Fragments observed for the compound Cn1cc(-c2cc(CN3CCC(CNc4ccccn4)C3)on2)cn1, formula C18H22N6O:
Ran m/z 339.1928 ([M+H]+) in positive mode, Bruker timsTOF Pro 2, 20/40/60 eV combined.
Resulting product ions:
78.034 (9%)
80.050 (2%)
95.061 (3%)
96.081 (33%)
107.061 (15%)
108.056 (17%)
119.061 (5%)
131.061 (3%)
132.068 (8%)
133.076 (5%)
134.072 (19%)
145.076 (3%)
147.092 (29%)
159.092 (6%)
161.108 (9%)
162.067 (21%)
190.134 (11%)
227.129 (4%)
245.140 (6%)
339.194 (100%)
CCS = 181.8
